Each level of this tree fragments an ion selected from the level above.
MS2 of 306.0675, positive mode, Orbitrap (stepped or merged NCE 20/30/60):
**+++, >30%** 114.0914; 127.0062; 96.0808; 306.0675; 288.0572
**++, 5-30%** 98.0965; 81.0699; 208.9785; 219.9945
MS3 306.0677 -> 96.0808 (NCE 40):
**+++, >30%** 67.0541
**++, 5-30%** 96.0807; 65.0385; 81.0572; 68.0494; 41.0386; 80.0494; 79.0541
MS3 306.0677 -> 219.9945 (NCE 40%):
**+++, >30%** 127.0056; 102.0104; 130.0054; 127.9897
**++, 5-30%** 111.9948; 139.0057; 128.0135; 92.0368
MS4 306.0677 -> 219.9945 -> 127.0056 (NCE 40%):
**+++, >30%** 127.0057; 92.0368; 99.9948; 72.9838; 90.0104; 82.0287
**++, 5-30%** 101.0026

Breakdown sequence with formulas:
C11H17ClN3O3S+ -(C5H7ClN2O3S)-> C6H10N+
C11H17ClN3O3S+ -(C5H10O)-> C6H7ClN3O2S+ -(CH3NO2S)-> C5H4ClN2+
1. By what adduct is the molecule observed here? [M+H]+
2. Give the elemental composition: C11H16ClN3O3S
3. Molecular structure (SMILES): Nc1ncc(Cl)cc1S(=O)(=O)N1CCCC(O)CC1
